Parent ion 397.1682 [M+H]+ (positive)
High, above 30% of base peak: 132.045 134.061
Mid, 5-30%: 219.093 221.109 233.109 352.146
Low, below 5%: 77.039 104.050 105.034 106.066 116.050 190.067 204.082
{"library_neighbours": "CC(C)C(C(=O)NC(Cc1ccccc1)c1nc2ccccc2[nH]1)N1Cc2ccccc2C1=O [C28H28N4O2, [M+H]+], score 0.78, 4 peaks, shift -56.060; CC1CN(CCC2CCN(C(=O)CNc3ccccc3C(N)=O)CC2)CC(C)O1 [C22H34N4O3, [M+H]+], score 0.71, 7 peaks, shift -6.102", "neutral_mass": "396.1598", "formula": "C21H21FN4O3", "fragments": "352.146 C20H19FN3O2+; 233.109 C13H14FN2O+; 221.109 C12H14FN2O+; 219.093 C12H12FN2O+; 134.061 C8H8NO+", "smiles": "NC(=O)c1ccccc1NCC(=O)N1CCC(c2noc3cc(F)ccc23)CC1", "instrument": "Bruker timsTOF Pro 2", "collision_energy": "40 eV", "ccs": "195.6"}
